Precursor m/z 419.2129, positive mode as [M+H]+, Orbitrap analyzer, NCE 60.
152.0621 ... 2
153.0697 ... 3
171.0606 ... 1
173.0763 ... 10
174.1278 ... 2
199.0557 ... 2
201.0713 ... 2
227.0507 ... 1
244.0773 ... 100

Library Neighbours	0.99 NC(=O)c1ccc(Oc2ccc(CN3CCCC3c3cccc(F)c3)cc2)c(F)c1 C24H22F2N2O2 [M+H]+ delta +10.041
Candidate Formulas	C26H27FN2O2 (-0.1 ppm), C18H37ClF2N2S2 (+0.4 ppm), C23H31ClF4 (+1.4 ppm), C14H36ClN6O2PS (+2.3 ppm); 59 CHNOPSFCl formulas within 5 ppm
Formula	C26H27FN2O2
Fragments	244.0773 C14H11FNO2+; 173.0763 C12H10F+; 153.0697 C12H9+
Rdbe	14
Class	Benzenoids > Benzene and substituted derivatives > Diphenylethers
Smiles	Cc1cc(C)cc(C2CCCN2Cc2ccc(Oc3ccc(C(N)=O)cc3F)cc2)c1
Name	Aticaprant
